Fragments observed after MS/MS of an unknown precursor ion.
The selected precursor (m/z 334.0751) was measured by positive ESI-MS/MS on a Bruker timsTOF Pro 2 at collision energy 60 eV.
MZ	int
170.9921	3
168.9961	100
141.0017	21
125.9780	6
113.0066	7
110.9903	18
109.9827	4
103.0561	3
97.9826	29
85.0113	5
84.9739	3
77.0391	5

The [M+H]+ assignment implies a neutral mass of 334.0751 - 1.0073 = 333.0678 Da.
Of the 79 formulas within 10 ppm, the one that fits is C16H15NO5S (+2.2 ppm, RDBE 10).
Formulas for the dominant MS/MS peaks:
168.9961 C7H5O3S+, loss of C9H11NO2
141.0017 C6H5O2S+, loss of C10H11NO3
125.9780 C5H2O2S+, loss of C11H14NO3
113.0066 C5H5OS+, loss of C11H11NO4
110.9903 C5H3OS+, loss of C11H13NO4
109.9827 C5H2OS+, loss of C11H14NO4
97.9826 C4H2OS+, loss of C12H14NO4
85.0113 C4H5S+, loss of C12H11NO5
77.0391 C6H5+, loss of C10H11NO5S; phenyl
Fragment-to-structure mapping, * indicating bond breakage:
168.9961 *C(=O)c1ccc(C(=O)OC)s1
141.0017 *c1ccc(C(=O)OC)s1
125.9780 *OC(=O)c1ccc(*)s1
85.0113 *c1ccc(*)s1
ID: COC(=O)c1ccc(C(=O)NCC2COc3ccccc3O2)s1  FORMULA: C16H15NO5S
Record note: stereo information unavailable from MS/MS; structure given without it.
